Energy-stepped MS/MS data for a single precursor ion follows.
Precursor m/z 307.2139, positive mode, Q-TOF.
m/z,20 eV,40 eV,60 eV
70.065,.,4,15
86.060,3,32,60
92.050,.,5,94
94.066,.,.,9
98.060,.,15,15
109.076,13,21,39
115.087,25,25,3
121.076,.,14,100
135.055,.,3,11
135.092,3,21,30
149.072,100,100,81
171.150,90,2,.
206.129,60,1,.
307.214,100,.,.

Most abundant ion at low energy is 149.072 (C8H9N2O+); at high energy it is 121.076 (C7H9N2+).
1. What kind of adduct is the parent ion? [M+H]+
2. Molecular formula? C16H26N4O2
3. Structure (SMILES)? Cc1cccc(NC(=O)CN(C)C(C)C(=O)NC(C)(C)C)n1
